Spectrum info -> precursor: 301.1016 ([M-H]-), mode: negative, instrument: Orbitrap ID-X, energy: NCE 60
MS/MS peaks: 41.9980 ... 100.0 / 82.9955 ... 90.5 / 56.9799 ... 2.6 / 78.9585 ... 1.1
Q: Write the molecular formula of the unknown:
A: C16H18N2O2S
Q: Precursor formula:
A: C16H17N2O2S-
Q: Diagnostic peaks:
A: 41.9980 = cyanate
Q: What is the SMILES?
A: Cc1ccc(C(=O)NCCNC(=O)c2cccs2)cc1C
